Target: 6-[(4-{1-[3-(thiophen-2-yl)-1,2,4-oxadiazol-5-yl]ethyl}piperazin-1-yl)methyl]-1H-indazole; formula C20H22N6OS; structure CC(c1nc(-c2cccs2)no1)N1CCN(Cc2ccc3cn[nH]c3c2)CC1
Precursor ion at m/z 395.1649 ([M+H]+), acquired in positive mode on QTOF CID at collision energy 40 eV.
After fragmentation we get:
{"mass_to_charge": [131.061,243.161,113.108,112.100,111.092,84.081,186.103],
 "h": [100,60,26,9,6,6,3],
 "annotation": ["C8H7N2+","C14H19N4+","C6H13N2+","C6H12N2+","C6H11N2+","C5H10N+","C11H12N3+"]}
Collision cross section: 196.3
